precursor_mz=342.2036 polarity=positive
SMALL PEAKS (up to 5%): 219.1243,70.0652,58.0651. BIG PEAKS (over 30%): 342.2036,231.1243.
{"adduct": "[M+H]+", "formula": "C17H23N7O", "smiles": "[nH]1c(=O)[nH]c2c(N3CCN(Cc4nc(C(C)C)n[nH]4)CC3)cccc12", "instrument": "Orbitrap ID-X", "collision_energy": "NCE 20"}
